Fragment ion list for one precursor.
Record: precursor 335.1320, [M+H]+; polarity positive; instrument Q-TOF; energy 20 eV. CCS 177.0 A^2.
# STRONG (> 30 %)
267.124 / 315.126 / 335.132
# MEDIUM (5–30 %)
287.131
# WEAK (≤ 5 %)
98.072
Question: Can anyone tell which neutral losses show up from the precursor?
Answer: FH (hydrogen fluoride) to 315.126
Question: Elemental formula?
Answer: C16H16F2N4O2
Question: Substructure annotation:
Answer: amide, benzene ring
Question: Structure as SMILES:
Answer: O=C(C1CC1c1ccc(OC(F)F)cc1)N1CCn2ncnc2C1
Question: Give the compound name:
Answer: rac-7-[(1R,2R)-2-[4-(difluoromethoxy)phenyl]cyclopropanecarbonyl]-5H,6H,7H,8H-[1,2,4]triazolo[1,5-a]pyrazine
